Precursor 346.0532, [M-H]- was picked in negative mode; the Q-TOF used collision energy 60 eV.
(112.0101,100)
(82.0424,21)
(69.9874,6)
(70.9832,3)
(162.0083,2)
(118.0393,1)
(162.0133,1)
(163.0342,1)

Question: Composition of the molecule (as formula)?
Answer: C15H14ClN5OS
Question: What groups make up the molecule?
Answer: amide, benzene ring, thiazole, aryl chloride
Question: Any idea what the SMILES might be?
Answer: s1c(NC(=O)c2n[nH]nc2C)nc(C)c1Cc1ccccc1Cl
